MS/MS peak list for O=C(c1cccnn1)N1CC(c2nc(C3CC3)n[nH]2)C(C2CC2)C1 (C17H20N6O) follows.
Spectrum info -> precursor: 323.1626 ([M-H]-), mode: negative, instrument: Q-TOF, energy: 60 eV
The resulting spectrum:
104.0499[5.2%](C7H6N-)  108.0591[5.3%](C5H6N3-)  121.0650[100.0%](C8H9O-)  131.0487[9.0%]  134.0702[13.3%]  134.0756[10.5%]  146.0715[4.5%]  147.0802[22.7%]  171.0786[16.3%]  172.0739[5.1%]  172.0865[29.8%]  172.0919[8.0%]  185.0826[19.5%]  186.0891[29.5%]  186.1023[15.6%]  188.1200[19.8%](C11H14N3-)
